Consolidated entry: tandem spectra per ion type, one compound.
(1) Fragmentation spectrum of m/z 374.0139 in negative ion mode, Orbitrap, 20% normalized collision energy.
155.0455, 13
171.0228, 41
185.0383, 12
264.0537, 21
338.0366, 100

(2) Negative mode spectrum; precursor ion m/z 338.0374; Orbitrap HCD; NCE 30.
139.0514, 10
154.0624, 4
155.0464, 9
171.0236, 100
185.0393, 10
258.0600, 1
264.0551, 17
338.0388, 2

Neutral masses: 339.0445 from 374.0139 as [M+Cl]-, 339.0447 from 338.0374 as [M-H]-.
1. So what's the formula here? C14H14ClN3O3S
2. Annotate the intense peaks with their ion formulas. from the [M-H]- precursor, 185.0393 C7H9N2O2S-; 171.0236 C6H7N2O2S-; 139.0514 C6H7N2O2-
3. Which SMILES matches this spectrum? Cn1c(SCC(=O)Nc2ccc(Cl)cc2)cc(=O)n(C)c1=O
